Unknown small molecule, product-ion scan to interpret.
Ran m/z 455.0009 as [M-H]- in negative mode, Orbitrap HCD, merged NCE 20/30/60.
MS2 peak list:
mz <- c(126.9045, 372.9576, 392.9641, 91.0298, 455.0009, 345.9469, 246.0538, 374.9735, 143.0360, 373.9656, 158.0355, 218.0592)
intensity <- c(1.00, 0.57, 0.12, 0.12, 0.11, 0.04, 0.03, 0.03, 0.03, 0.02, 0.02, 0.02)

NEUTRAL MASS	456.0095
PRECURSOR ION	C16H13FIN4O3-
FORMULA	C16H14FIN4O3
RDBE	11
SMILES	O=C(NOCCO)c1ccc2cncn2c1Nc1ccc(I)cc1F
